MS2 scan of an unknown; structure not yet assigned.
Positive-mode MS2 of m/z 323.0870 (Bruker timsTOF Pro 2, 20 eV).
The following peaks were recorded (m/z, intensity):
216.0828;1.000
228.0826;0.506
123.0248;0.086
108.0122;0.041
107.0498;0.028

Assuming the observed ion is [M+H]+, M is 323.0870 - 1.0073 = 322.0797 Da.
Within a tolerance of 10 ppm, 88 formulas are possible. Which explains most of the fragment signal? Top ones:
C15H13ClF2N4 +0.1 ppm, 100%
C11H18ClF3O5 +0.7 ppm, 100%
C10H10F4N6O2 -1.3 ppm, 100%
C15H15FN2O3S +3.0 ppm, 100%
Fragment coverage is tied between C15H15FN2O3S and C15H13ClF2N4; the assignment is C15H15FN2O3S (+3.0 ppm, RDBE 9).
Interpreting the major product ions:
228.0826 C14H11FNO+, loss of CH5NO2S
216.0828 C13H11FNO+, loss of C2H5NO2S
123.0248 C7H4FO+, loss of C8H12N2O2S
108.0122 C2H6NO2S+, loss of C13H10FNO
The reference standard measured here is 2-fluoro-N-[4-(methanesulfonamidomethyl)phenyl]benzamide, C15H15FN2O3S, CS(=O)(=O)NCc1ccc(NC(=O)c2ccccc2F)cc1.
